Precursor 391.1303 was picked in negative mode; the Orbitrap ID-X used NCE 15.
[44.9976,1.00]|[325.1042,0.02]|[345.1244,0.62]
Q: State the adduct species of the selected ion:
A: [M+HCOO]-
Q: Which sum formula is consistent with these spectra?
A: C21H18N2O3
Q: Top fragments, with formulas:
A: 345.1244 C21H17N2O3-, 44.9976 CHO2-
Q: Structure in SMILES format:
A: CC(=O)Nc1cccc(OC(=O)N(c2ccccc2)c2ccccc2)c1
Q: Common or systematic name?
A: 3-(acetylamino)phenyl diphenylcarbamate
